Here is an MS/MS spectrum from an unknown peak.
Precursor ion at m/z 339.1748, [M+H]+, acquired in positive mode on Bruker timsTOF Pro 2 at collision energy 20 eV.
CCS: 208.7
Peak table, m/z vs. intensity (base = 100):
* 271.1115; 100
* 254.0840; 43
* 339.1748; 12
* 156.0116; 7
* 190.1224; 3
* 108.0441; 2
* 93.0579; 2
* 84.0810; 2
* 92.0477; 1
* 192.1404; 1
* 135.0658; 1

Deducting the [M+H]+ adduct from the precursor gives 339.1748 - 1.0073 = 338.1675 Da.
42 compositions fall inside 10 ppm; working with C17H26N2O3S (+3.3 ppm; RDBE 6).
My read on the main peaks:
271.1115 C12H19N2O3S+, loss of C5H8
254.0840 C12H16NO3S+, loss of C5H11N
190.1224 C12H16NO+, loss of C5H11NO2S
156.0116 C6H6NO2S+, loss of C11H21NO
Final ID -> C(CC(C)C)C(=O)Nc1ccc(S(=O)(=O)NC2CCCC2)cc1 | C17H26N2O3S
